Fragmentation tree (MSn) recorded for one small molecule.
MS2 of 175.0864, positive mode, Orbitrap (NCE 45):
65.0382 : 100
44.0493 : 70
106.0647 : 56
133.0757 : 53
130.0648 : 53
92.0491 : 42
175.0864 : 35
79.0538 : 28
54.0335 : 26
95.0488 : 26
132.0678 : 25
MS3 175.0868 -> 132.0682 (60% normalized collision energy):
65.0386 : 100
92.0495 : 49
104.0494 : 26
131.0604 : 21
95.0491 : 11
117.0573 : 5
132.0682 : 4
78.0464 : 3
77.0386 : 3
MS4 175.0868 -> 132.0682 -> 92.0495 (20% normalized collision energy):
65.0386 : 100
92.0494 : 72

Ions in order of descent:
C10H11N2O+ -(C2H3O)-> C8H8N2+ -(C2H2N)-> C6H6N+
Question: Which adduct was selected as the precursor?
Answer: [M+H]+
Question: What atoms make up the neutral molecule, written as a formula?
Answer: C10H10N2O
Question: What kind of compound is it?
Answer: Organoheterocyclic compounds > Azolines > Pyrazolines
Question: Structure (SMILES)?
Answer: CC1=NN(c2ccccc2)C(=O)C1
Question: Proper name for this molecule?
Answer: edaravone
Question: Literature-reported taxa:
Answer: Homo sapiens
